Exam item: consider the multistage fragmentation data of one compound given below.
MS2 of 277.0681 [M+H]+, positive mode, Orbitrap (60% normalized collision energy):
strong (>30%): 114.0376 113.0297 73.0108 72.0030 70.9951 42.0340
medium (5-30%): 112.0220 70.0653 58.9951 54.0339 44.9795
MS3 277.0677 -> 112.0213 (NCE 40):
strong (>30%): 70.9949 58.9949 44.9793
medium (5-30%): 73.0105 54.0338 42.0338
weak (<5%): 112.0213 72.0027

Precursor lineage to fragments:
C10H17N2O3S2+ -(C5H11NO3S)-> C5H6NS+
Q: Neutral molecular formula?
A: C10H16N2O3S2
Q: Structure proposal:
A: COC1CCN(S(=O)(=O)c2sc(C)nc2C)C1
